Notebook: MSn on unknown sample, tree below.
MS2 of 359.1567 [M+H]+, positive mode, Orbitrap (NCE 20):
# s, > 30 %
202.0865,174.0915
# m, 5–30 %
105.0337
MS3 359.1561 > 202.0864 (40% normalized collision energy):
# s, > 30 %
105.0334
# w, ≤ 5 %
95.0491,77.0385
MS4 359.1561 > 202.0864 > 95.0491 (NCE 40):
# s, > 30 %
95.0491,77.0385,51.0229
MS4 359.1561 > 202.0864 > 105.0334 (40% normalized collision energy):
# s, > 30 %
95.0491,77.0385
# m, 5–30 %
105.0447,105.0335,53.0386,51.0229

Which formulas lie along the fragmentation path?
C20H21F2N2O2+ -(C8H9F2N)-> C12H12NO2+ -(C6H5NO)-> C6H7O+
C20H21F2N2O2+ -(C8H9F2N)-> C12H12NO2+ -(C5H7NO)-> C7H5O+
- Which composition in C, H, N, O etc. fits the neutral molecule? C20H20F2N2O2
- Which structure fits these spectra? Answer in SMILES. O=C(NCCc1c(F)cccc1F)C1CCCN1C(=O)c1ccccc1
- Identify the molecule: 1-benzoyl-N-[2-(2,6-difluorophenyl)ethyl]pyrrolidine-2-carboxamide
